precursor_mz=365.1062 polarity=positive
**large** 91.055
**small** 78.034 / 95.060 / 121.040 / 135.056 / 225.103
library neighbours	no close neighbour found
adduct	[M+H]+
neutral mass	364.0979
formula	C21H17ClN2O2
fragments	225.103 C14H13N2O+; 135.056 C7H7N2O+; 121.040 C6H5N2O+; 91.055 C7H7+
diagnostic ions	91.055 = benzyl/tropylium
smiles	O=C(C1Cc2cc(Cl)ccc2O1)N(Cc1ccccc1)c1ccccn1
name	N-benzyl-5-chloro-N-(pyridin-2-yl)-2,3-dihydro-1-benzofuran-2-carboxamide
instrument	Bruker timsTOF Pro 2
collision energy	40 eV
ccs	188.0
